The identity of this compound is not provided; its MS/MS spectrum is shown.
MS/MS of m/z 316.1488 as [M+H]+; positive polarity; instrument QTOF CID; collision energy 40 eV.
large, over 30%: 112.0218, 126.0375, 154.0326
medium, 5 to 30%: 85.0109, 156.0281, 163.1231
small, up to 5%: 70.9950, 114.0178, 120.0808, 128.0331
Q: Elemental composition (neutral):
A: C17H21N3OS
Q: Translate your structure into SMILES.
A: O=C(CCc1csc(C)n1)N1CCN(c2ccccc2)CC1
Q: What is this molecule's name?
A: 3-(2-methyl-1,3-thiazol-4-yl)-1-(4-phenylpiperazin-1-yl)propan-1-one
